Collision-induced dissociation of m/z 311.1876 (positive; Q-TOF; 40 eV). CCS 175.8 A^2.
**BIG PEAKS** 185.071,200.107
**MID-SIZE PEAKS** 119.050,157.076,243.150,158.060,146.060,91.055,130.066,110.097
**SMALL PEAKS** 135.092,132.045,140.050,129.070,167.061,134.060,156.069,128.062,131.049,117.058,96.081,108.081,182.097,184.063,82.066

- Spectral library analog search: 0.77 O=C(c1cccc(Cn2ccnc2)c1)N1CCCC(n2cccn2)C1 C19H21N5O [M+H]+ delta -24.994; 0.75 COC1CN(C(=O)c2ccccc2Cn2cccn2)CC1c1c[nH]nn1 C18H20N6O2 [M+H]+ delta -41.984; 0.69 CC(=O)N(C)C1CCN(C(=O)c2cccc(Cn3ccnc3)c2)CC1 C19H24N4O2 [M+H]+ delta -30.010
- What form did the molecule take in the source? [M+H]+
- Neutral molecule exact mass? 310.1794
- Identify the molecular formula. C18H22N4O
- Is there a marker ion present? 91.055 = benzyl/tropylium
- Sum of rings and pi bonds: 10
- Structural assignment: CN1CC2(CCN(C(=O)c3ccccc3Cn3cccn3)C2)C1
